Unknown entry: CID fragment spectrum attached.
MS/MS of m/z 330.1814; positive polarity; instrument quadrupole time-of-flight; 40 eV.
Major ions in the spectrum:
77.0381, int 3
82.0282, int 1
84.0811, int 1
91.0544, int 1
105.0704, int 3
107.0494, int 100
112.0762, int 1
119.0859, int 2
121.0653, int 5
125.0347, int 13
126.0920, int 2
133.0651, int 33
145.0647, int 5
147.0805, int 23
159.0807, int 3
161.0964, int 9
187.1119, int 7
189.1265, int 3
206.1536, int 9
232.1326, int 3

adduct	[M+H]+
formula	C18H23N3O3
smiles	c1cc(O)ccc1CCC1CCN(C(=O)Nc2cc(C)no2)CC1
